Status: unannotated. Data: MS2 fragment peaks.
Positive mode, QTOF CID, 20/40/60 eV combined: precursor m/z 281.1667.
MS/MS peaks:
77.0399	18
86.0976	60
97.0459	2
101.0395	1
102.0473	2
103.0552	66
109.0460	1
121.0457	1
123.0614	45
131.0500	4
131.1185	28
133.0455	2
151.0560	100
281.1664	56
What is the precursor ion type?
[M+H]+
Write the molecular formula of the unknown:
C15H21FN2O2
Structure, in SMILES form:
CCN(CC)CC(=O)NC1CCOc2c(F)cccc21
Name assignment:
2-(diethylamino)-N-(8-fluoro-3,4-dihydro-2H-1-benzopyran-4-yl)acetamide
